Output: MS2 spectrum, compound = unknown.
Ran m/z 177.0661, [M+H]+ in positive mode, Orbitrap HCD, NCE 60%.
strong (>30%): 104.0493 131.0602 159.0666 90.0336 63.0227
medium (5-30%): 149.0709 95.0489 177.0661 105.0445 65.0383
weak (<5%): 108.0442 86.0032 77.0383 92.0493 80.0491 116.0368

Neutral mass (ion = [M+H]+): 177.0661 - 1.0073 = 176.0588 Da.
Nothing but C9H8N2O2 fits inside 5 ppm (+1.4 ppm off, RDBE 7).
Explained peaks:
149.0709 C8H9N2O+, loss of carbon monoxide (CO)
131.0602 C8H7N2+, loss of formic acid (or H2O + CO) (CH2O2)
77.0383 C6H5+, loss of C3H4N2O2; phenyl
With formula C9H8N2O2, the structure that explains the spectrum is Cc1nc2c(C(=O)O)cccc2[nH]1.
